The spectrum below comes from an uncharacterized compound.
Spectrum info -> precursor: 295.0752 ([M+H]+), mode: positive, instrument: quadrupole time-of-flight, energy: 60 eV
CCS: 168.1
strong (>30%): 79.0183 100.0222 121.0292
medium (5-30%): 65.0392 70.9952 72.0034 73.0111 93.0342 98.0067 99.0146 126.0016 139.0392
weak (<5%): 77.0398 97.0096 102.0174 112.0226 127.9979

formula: C13H14N2O4S
smiles: Cc1ncsc1C(=O)N(C)Cc1cc(C(=O)O)c(C)o1
